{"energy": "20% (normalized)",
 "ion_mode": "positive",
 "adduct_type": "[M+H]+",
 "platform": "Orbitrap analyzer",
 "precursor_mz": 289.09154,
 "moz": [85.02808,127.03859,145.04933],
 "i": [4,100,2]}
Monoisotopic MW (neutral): 288.0845
Candidate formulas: C13H15ClF2N2O (+0.6 ppm), C12H16O8 (-0.9 ppm), C15H19Cl2F (-1.8 ppm), C9H16F3N2O3P (-2.8 ppm), C9H17FO9 (-4.8 ppm); 22 CHNOPSFCl formulas within 5 ppm
State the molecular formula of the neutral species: C12H16O8
Ontology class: Organooxygen compounds / Carbohydrates and carbohydrate conjugates
Putative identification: Dianthoside
Best-matching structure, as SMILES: C1(O)C(O)C(CO)OC(Oc2c(C)occc2=O)C1O
